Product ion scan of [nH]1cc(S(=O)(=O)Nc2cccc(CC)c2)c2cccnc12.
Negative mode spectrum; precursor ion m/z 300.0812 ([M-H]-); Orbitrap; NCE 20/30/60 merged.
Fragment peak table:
116.0374 [13] (C7H4N2-)
117.0452 [100] (C7H5N2-)
132.0322 [14]
179.9991 [18] (C7H4N2O2S-)
300.0803 [67] (C15H14N3O2S-)
